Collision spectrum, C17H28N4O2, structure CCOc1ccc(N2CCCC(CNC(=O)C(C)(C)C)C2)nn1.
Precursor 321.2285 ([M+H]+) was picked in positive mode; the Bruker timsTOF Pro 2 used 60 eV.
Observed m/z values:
79.055 28
80.014 129
81.071 31
94.066 26
95.073 21
96.081 28
97.040 167
111.056 394
112.053 93
124.051 281
136.051 54
138.067 999
150.067 123
152.083 20
164.083 150
166.098 88
176.082 51
178.098 68
190.098 36
192.114 217
